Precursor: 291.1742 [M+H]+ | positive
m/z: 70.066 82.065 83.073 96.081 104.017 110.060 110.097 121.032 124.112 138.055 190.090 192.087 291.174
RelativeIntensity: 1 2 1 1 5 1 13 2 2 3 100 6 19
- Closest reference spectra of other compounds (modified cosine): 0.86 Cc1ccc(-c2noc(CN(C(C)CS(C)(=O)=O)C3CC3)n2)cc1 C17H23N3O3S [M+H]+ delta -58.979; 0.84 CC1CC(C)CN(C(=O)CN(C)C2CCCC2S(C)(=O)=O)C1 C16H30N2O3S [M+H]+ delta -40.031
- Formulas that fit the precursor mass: C21H22O (-0.5 ppm), C13H26N2O3S (+1.8 ppm), C8H21F3N6O2 (-3.1 ppm); 14 CHNOPSFCl formulas within 10 ppm
- From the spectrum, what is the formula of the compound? C13H26N2O3S
- For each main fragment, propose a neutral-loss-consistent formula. 190.090 C8H16NO2S+, 110.097 C7H12N+, 104.017 C3H6NOS+
- What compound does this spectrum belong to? N-(butan-2-yl)-2-(7-methyl-1,1-dioxo-1lambda6,4-thiazepan-4-yl)propanamide
- 2D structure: CCC(C)NC(=O)C(C)N1CCC(C)S(=O)(=O)CC1
- Which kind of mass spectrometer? Bruker timsTOF Pro 2
- Collision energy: stepped 20/40/60 eV
- Collision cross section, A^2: 169.6
